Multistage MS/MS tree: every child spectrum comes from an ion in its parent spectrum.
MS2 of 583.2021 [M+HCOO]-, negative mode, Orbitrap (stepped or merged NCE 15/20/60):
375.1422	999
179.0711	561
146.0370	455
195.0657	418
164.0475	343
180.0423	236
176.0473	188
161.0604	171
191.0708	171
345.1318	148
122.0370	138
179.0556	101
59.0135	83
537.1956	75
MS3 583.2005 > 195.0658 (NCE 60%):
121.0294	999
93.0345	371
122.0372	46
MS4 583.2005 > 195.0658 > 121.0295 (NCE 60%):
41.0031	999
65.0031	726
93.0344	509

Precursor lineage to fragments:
C27H35O14- -(C17H24O10)-> C10H11O4- -(C3H6O2)-> C7H5O2-
{"formula": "C26H34O12", "class": "Lignan glycosides", "smiles": "COc1cc(CC2(O)COC(c3ccc(OC4OC(CO)C(O)C(O)C4O)c(OC)c3)C2CO)ccc1O", "name": "Olivil 4'-O-beta-D-glucopyranoside", "reported_from": "Eucommia ulmoides, Cerbera manghas"}
